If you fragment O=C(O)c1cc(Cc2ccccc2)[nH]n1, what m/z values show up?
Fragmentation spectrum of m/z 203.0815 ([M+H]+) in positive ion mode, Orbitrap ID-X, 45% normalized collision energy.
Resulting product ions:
# major (above 30% of base peak)
79.017
# moderate (5-30%)
51.023 / 53.002 / 203.081 [C11H11N2O2+]
# minor (below 5%)
125.034 [C5H5N2O2+] / 185.071 [C11H9N2O+]
